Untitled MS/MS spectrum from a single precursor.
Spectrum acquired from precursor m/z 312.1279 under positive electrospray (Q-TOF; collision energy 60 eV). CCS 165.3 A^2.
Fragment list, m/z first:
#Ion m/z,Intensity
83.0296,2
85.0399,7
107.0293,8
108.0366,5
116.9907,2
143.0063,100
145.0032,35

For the [M+H]+ case the neutral comes to 312.1279 - 1.0073 = 311.1206 Da.
Taking C15H19ClFN3O from the 35 candidates at 10 ppm (+1.8 ppm error, RDBE 7).
Fragment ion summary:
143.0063 C7H5ClF+, loss of C8H15N3O
108.0366 C7H5F+, loss of C8H15ClN3O
107.0293 C7H4F+, loss of C8H16ClN3O
85.0399 C3H5N2O+, loss of C12H15ClFN
Candidate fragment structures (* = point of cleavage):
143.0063 *Cc1ccc(Cl)cc1F
108.0366 *Cc1ccc(*)cc1F
107.0293 *Cc1ccc(*)cc1F
85.0399 *c1nnc(C)o1
Best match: Cc1nnc(CN(Cc2ccc(Cl)cc2F)C(C)(C)C)o1 [C15H19ClFN3O]
